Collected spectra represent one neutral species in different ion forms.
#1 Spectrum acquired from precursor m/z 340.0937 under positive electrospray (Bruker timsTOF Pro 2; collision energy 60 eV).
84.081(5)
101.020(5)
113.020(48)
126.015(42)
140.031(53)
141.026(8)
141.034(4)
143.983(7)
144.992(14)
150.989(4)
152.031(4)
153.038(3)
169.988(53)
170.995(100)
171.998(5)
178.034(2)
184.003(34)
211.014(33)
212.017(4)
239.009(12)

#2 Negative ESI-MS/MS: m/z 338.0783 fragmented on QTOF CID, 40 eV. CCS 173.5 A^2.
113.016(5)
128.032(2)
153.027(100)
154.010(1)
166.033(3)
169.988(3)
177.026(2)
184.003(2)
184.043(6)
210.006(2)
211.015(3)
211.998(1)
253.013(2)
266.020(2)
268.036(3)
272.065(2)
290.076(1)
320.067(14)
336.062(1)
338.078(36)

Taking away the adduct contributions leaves 339.0864 from 340.0937 as [M+H]+, 339.0856 from 338.0783 as [M-H]-.
Q: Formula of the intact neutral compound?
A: C15H15F2N3O2S
Q: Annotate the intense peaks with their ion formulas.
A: from the [M+H]+ precursor, 239.009 C10H5F2N2OS+, 211.014 C9H5F2N2S+, 126.015 C6H2F2N+, 113.020 C6H3F2+, 84.081 C5H10N+
Q: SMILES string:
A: O=C(c1csc(Nc2cc(F)cc(F)c2)n1)N1CCCC(O)C1
